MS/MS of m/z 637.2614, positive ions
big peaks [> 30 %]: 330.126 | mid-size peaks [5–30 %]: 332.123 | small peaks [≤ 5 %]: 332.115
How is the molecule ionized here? [2M+Na]+
Neutral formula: C15H21N3O2S
Note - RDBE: 7
MS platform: Bruker timsTOF Pro 2
Which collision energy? 60 eV
CCS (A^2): 245.6
